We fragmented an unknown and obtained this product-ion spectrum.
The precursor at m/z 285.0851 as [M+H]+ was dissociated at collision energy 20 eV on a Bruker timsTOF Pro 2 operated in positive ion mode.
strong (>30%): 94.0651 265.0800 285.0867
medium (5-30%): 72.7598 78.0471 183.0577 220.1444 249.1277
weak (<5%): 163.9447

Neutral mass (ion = [M+H]+): 285.0851 - 1.0073 = 284.0778 Da.
Taking C13H11F3N2O2 from the 39 candidates at 10 ppm (+2.0 ppm error, RDBE 8).
Interpreting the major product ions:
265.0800 C13H11F2N2O2+, loss of hydrogen fluoride (FH)
94.0651 C6H8N+, loss of C7H4F3NO2
Output: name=1-methyl-4-{[2-oxo-5-(trifluoromethyl)-1,2-dihydropyridin-1-yl]methyl}-1,2-dihydropyridin-2-one; formula=C13H11F3N2O2; smiles=Cn1ccc(Cn2cc(C(F)(F)F)ccc2=O)cc1=O
